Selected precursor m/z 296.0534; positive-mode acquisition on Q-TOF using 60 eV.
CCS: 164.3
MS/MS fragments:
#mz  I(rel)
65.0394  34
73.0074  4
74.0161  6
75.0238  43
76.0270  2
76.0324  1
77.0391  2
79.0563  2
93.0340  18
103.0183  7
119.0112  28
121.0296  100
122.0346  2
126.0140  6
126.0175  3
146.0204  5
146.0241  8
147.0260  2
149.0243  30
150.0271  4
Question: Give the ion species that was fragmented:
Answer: [M+H]+
Question: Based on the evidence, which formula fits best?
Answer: C14H8F3NO3
Question: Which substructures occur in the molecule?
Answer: carboxylic acid; amide; benzene ring; aryl fluoride
Question: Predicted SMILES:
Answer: O=C(O)c1cccc(C(=O)Nc2cc(F)c(F)cc2F)c1
